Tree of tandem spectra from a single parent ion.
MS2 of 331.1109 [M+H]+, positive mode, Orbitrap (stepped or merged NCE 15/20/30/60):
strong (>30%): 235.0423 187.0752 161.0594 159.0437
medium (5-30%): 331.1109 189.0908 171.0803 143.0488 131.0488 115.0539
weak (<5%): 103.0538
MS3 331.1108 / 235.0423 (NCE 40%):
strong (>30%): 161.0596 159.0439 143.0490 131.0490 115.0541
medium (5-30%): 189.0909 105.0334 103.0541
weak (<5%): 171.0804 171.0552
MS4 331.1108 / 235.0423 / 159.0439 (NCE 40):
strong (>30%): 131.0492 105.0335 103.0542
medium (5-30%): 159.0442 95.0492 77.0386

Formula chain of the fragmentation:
C17H19N2O3S+, minus C5H8N2 gives C12H11O3S+
{"formula": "C17H18N2O3S", "smiles": "CCOc1ccc(S(=O)(=O)n2ccnc2CC)c2ccccc12"}
